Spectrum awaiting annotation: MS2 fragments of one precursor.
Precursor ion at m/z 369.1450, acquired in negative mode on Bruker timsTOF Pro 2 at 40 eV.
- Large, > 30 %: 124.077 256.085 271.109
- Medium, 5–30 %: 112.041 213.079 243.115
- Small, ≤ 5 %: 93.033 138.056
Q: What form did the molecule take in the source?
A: [M-H]-
Q: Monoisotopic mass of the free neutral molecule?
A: 370.1529
Q: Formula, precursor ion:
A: C20H21N2O5-
Q: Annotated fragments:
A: 256.085 C14H12N2O3-; 243.115 C14H15N2O2-; 124.077 C7H10NO-; 112.041 C5H6NO2-; 93.033 C6H5O-
Q: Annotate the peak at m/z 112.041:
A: C5H6NO2-
Q: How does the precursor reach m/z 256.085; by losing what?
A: C6H9O2
Q: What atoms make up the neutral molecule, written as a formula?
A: C20H22N2O5
Q: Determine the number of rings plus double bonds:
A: 11
Q: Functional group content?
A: carboxylic acid; amide; lactam; benzene ring; furan
Q: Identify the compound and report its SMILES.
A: Cc1oc(CN(C)C(=O)C2CC(=O)N(Cc3ccccc3)C2)cc1C(=O)O
Q: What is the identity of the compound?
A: 5-{[1-(1-benzyl-5-oxopyrrolidin-3-yl)-N-methylformamido]methyl}-2-methylfuran-3-carboxylic acid
